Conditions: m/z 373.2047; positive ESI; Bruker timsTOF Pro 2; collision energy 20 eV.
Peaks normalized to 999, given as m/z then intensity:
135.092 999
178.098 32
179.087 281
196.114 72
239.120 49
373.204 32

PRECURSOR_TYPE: [M+H]+
Suggest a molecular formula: C20H25FN4O2
Annotation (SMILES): Cn1ncc2c1CCCC2NC(=O)NC(c1ccc(F)cc1)C1CCCO1
What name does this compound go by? 1-[(4-fluorophenyl)(oxolan-2-yl)methyl]-3-(1-methyl-4,5,6,7-tetrahydro-1H-indazol-4-yl)urea
